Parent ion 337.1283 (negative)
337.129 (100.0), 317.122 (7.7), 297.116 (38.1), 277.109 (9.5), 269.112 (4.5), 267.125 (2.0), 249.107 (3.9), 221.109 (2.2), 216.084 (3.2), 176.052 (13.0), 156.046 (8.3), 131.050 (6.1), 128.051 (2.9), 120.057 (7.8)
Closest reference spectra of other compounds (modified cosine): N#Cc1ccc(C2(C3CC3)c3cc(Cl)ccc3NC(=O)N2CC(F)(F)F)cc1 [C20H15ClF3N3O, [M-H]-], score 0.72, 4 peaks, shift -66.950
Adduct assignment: [M-H]-
Candidate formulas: C16H17F3N4O (+0.4 ppm), C12H22F4O6 (+1.0 ppm), C8H21F3N6O3S (+2.3 ppm), C18H20F2O4 (+7.7 ppm); 59 CHNOPSFCl formulas within 10 ppm
Deduce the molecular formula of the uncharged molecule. C16H17F3N4O
What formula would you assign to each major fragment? 297.116 C16H14FN4O-, 277.109 C16H13N4O-, 176.052 C10H7FNO-
Which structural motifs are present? amide; benzene ring; trifluoromethyl
Candidate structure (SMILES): Cc1cccc(C(NC(=O)C2CCc3[nH]nnc3C2)C(F)(F)F)c1
Which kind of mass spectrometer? Bruker timsTOF Pro 2
CE: stepped 20/40/60 eV
CCS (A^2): 171.0
